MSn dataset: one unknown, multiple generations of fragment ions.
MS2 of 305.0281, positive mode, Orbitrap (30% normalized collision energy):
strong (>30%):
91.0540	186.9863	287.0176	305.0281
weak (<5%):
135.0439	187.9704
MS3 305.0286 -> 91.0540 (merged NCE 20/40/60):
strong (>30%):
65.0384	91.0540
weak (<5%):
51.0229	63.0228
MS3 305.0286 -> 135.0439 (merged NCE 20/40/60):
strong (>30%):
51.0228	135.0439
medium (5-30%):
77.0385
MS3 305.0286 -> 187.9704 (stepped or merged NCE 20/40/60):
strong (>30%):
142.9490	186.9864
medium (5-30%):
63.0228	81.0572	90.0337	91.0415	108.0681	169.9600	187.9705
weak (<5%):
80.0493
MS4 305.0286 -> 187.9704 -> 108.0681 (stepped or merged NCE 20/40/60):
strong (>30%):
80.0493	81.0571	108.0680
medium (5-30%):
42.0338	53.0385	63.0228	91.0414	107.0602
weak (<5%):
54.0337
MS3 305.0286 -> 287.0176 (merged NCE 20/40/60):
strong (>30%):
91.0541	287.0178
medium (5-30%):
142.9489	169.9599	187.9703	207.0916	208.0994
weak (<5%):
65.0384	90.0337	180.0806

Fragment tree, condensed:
C14H14BrN2O+ -(C7H7BrN2O)-> C7H7+
C14H14BrN2O+ -(H2O)-> C14H12BrN2+
So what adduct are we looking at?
[M+H]+
Which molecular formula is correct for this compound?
C14H13BrN2O
Name:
N-(5-bromo-6-methylpyridin-2-yl)-2-phenylacetamide
Translate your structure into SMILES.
Cc1nc(NC(=O)Cc2ccccc2)ccc1Br
